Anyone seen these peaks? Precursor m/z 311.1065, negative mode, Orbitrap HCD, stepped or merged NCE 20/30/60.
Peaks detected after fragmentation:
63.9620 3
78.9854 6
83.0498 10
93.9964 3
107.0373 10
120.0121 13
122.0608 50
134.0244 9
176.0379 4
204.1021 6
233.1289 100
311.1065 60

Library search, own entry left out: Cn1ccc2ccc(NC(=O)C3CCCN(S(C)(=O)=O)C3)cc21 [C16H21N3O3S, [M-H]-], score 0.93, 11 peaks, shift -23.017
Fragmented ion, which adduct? [M-H]-
Which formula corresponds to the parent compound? C14H20N2O4S
Which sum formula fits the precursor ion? C14H19N2O4S-
Can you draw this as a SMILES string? COc1ccccc1NC(=O)C1CCCN(S(C)(=O)=O)C1
